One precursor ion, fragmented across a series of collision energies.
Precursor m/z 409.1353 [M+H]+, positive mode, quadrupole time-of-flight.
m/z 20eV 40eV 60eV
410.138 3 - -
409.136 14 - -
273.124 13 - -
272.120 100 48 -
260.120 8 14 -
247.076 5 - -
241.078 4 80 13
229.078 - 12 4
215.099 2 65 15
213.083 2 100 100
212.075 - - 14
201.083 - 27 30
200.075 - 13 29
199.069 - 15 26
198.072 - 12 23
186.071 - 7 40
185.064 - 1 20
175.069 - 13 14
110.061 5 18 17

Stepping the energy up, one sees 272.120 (C15H15FN3O+) lose its lead to 213.083 (C13H10FN2+).
{"fragments": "272.120 C15H15FN3O+, 241.078 C14H10FN2O+, 229.078 C13H10FN2O+, 215.099 C13H12FN2+, 213.083 C13H10FN2+, 201.083 C12H10FN2+, 198.072 C13H9FN+", "formula": "C18H21FN4O4S", "smiles": "CN1C(=O)CC(CNC(=O)CS(C)(=O)=O)C1c1cnn(-c2ccc(F)cc2)c1"}
